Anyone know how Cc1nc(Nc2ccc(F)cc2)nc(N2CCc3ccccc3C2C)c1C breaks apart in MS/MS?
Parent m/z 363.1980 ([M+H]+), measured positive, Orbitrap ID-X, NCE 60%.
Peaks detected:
1) 68.049|0.11 C4H6N+
2) 91.054|0.74 C7H7+
3) 109.076|0.48 C6H9N2+
4) 116.062|0.16
5) 129.070|0.18 C10H9+
6) 131.086|0.43 C10H11+
7) 175.067|0.07
8) 216.093|0.51 C12H11FN3+
9) 233.120|0.25 C12H14FN4+
10) 243.104|0.08 C13H12FN4+
11) 245.120|1.00 C13H14FN4+
12) 363.198|0.07 C22H24FN4+
